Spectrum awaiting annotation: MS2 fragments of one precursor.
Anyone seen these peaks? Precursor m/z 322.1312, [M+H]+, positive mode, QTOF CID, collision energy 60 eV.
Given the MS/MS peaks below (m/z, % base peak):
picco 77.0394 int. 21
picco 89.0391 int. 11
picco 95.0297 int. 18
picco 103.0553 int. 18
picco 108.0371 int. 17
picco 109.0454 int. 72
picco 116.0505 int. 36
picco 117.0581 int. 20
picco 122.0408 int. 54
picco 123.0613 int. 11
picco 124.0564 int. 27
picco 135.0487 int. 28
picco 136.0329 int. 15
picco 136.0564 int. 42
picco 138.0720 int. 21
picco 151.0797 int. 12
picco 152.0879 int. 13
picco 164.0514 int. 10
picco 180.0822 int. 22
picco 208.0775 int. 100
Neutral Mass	321.1237
Diagnostic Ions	109.0454 = fluorobenzyl
Formula	C14H16FN5O3
Groups	amide, aniline nitrogen, benzene ring, morpholine, aryl fluoride
Smiles	O=C(NCc1n[nH]c(=O)[nH]1)c1ccc(N2CCOCC2)c(F)c1
